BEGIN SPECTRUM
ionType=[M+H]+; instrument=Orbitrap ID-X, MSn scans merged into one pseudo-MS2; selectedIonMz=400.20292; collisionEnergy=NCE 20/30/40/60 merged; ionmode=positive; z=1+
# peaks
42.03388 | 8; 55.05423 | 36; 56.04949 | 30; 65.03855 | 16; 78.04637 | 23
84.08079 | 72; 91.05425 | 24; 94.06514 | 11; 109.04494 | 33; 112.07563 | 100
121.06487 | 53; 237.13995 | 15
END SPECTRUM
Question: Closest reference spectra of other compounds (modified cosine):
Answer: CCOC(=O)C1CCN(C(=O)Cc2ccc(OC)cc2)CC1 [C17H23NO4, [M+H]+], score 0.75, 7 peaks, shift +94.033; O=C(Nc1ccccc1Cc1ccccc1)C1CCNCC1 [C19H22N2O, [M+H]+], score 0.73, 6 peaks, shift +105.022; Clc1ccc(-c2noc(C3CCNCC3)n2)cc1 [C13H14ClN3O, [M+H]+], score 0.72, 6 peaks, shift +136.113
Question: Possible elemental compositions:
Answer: C22H26FN3O3 (-0.4 ppm), C20H31FNO4P (-4.6 ppm), C15H31F2N5OS2 (+4.6 ppm); 39 CHNOPSFCl formulas within 5 ppm
Question: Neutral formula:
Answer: C22H26FN3O3
Question: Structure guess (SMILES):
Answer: COc1cccc(CNC(=O)N2CCC(C(=O)NCc3ccc(F)cc3)CC2)c1
